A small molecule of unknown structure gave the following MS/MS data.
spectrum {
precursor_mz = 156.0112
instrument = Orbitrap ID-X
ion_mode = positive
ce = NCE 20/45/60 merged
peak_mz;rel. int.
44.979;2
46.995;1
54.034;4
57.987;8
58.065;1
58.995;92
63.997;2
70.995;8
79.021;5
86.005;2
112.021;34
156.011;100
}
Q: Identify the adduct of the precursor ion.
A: [M+H-H2O]+
Q: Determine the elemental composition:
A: C6H7NO3S
Q: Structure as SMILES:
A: CC(O)c1ncc(C(=O)O)s1
